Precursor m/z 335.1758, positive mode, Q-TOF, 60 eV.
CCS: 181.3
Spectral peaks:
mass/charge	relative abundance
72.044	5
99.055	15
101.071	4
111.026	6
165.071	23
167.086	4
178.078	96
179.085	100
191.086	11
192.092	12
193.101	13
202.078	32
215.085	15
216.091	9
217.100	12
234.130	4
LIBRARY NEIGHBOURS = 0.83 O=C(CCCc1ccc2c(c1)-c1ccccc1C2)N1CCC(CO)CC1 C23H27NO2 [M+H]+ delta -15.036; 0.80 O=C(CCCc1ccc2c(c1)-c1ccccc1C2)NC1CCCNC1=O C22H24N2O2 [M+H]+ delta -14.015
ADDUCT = [M+H]+
CANDIDATE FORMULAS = C21H22N2O2 (+1.2 ppm), C14H27FN4S2 (+7.2 ppm), C15H27ClN2O4 (+7.7 ppm); 40 CHNOPSFCl formulas within 10 ppm
FORMULA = C21H22N2O2
NAME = 4-[4-(9H-fluoren-3-yl)butanoyl]piperazin-2-one
SMILES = O=C1CN(C(=O)CCCc2ccc3c(c2)-c2ccccc2C3)CCN1
